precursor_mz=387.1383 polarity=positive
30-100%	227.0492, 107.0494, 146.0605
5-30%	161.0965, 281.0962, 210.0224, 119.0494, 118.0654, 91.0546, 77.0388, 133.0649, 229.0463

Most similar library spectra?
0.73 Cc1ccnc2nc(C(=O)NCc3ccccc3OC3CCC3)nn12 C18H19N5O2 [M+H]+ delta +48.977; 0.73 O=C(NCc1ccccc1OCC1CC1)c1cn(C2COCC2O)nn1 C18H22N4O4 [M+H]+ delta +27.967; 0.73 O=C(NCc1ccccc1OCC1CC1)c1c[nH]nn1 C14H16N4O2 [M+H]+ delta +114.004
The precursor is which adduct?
[M+H]+
So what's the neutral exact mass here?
386.1300
Which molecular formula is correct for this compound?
C20H22N2O4S
Q: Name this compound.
N-{[2-(cyclopropylmethoxy)phenyl]methyl}-1-oxo-1,2,3,4-tetrahydroisoquinoline-7-sulfonamide
Inferred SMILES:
O=C1NCCc2ccc(S(=O)(=O)NCc3ccccc3OCC3CC3)cc21
Instrument:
Bruker timsTOF Pro 2
Collision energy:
stepped 20/40/60 eV
Collision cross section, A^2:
188.1
